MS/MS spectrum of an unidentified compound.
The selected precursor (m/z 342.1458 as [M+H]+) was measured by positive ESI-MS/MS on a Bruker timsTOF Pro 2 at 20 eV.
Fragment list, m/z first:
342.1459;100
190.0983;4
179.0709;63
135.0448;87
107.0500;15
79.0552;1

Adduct [M+H]+ -> M = 342.1458 - 1.0073 = 341.1385 Da
Mass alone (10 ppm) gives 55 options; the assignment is C18H19N3O4, error +2.8 ppm, RDBE 11.
Identify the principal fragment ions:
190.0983 C10H12N3O+, loss of C8H8O3
135.0448 C8H7O2+, loss of C10H13N3O2
107.0500 C7H7O+, loss of C11H13N3O3
So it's Cc1occc1-c1cc(NC(=O)c2ccoc2C2CC2)n(CCO)n1, which fits C18H19N3O4.
